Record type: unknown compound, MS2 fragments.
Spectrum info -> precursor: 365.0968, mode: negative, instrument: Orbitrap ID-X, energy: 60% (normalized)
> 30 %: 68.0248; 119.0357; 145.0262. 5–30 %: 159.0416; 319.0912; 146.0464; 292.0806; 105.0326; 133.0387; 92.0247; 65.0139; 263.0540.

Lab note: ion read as [M+HCOO]-, so M = 365.0968 - 44.9982 = 320.0986 Da.
36 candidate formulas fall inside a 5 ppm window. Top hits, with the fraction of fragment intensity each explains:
C11H12N8O4 +1.4 ppm, 85%
C9H14F2N8OS +2.1 ppm, 83%
C14H11F3N6 -3.5 ppm, 100%
C9H17N6O5P -3.8 ppm, 80%
C9H17FN8S2 -4.9 ppm, 80%
Best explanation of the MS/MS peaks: C14H11F3N6 (-3.5 ppm, RDBE 11).
Interpreting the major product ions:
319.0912 C14H10F3N6-, loss of formic acid from the adduct (CH2O2)
159.0416 C6H3N6-, loss of C9H9F3O2
146.0464 C6H4N5-, loss of C9H8F3NO2
92.0247 C4H2N3-, loss of C11H10F3N3O2
68.0248 C2H2N3-, loss of C13H10F3N3O2
It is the C14H11F3N6 compound drawn as c1ncn(-c2cc(NCc3cccc(C(F)(F)F)c3)ncn2)n1.
